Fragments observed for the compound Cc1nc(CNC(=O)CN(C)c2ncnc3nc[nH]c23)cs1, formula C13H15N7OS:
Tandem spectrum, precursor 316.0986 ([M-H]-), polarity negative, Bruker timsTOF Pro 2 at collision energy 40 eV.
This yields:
| m/z | rel. int. | ion |
|---|---|---|
| 117.0202 | 8 | C5HN4- |
| 118.0289 | 47 |  |
| 127.0339 | 5 | C5H7N2S- |
| 132.0452 | 6 |  |
| 133.0397 | 8 |  |
| 145.0404 | 21 |  |
| 147.0550 | 15 |  |
| 148.0635 | 24 | C6H6N5- |
| 160.0634 | 100 | C7H6N5- |
| 162.0788 | 31 | C7H8N5- |
| 173.0342 | 53 | C7H3N5O- |
| 188.0589 | 12 | C8H6N5O- |
